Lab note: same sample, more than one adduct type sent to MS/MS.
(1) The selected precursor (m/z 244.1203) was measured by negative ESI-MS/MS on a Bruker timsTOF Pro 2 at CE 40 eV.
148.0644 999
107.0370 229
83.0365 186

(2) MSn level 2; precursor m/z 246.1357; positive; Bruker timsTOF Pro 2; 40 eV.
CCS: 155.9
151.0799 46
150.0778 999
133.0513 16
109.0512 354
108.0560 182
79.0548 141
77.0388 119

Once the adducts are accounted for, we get 245.1276 from 244.1203 as [M-H]-, 245.1284 from 246.1357 as [M+H]+.
Formula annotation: C12H15N5O
Note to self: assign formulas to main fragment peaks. from the [M+H]+ precursor, 150.0778 C6H8N5+; 79.0548 C6H7+; 77.0388 C6H5+
Compound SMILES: Cc1cc(NC2C=CC(CO)C2)n2ncnc2n1
